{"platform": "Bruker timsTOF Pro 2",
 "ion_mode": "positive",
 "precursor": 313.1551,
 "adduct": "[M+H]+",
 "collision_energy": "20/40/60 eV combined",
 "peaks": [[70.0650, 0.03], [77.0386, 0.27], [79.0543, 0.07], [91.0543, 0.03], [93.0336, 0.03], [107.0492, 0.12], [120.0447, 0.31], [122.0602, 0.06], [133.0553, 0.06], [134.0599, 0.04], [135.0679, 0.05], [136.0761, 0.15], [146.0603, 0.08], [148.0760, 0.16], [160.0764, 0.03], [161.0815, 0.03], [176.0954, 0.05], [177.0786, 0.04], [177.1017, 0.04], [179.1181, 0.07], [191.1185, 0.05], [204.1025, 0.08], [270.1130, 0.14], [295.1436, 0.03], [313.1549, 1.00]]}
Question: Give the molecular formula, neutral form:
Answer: C18H20N2O3
Question: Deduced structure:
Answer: O=C(COc1ccccc1)N1CCN(c2ccccc2O)CC1
